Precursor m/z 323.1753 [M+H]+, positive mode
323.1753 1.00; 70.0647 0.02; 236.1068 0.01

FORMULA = C20H22N2O2
PRECURSOR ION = C20H23N2O2+
CLASS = Alkaloids and derivatives / Gelsemium alkaloids
NP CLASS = Alkaloids; Tryptophan alkaloids
NAME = Gelsemine
SMILES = O1CC2C3C4C(C=C)(CN3C)C2CC1C41C(=O)Nc2ccccc21
MAIN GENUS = Gelsemium
INSTRUMENT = Orbitrap ID-X
COLLISION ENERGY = 20% (normalized)
